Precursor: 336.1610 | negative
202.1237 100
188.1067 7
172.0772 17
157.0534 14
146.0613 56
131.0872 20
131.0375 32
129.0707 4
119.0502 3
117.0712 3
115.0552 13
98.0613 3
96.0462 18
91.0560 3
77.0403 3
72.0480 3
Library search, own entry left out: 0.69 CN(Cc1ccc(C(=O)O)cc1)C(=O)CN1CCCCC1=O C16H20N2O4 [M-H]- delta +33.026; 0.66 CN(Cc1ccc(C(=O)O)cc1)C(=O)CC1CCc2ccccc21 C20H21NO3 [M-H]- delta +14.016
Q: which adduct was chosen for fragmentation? [M-H]-
What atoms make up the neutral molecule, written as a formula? C21H23NO3
Neutral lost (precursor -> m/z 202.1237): C8H6O2
Q: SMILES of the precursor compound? CN(Cc1ccc(C(=O)O)cc1)C(=O)CC1CC(c2ccccc2)C1
Which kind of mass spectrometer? Bruker timsTOF Pro 2
Energy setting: 40 eV
Collision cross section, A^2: 188.2
